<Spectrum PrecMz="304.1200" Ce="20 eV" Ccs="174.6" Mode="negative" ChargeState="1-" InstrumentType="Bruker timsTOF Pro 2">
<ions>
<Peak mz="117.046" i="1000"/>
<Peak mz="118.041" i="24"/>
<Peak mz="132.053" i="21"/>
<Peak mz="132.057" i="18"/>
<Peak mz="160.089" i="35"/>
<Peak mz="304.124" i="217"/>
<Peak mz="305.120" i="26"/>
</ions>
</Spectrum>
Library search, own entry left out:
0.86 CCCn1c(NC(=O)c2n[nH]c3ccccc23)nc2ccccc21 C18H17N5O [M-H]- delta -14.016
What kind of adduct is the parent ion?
[M-H]-
What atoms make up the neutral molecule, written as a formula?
C17H15N5O
Precursor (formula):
C17H14N5O-
SMILES:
CCn1c(NC(=O)c2n[nH]c3ccccc23)nc2ccccc21
Compound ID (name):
N-(1-ethyl-1H-1,3-benzodiazol-2-yl)-1H-indazole-3-carboxamide
